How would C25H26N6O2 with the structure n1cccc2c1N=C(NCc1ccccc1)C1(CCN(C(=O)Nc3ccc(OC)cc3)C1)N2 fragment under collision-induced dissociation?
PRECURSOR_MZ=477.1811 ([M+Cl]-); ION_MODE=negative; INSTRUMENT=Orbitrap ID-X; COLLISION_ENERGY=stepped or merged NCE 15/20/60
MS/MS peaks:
[292.1569,100] "C17H18N5-" | [328.1335,27] | [187.0980,20] | [249.1136,15] | [185.0824,15] |
[477.1835,12] | [441.2064,6] "C25H25N6O2-" | [118.0407,3]
